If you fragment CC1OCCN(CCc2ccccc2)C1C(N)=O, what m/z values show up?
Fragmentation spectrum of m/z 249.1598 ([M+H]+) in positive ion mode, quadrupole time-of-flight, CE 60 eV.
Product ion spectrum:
abundant, over 30%: 77.039,79.054,103.054,105.070
low abundance, up to 5%: 98.060
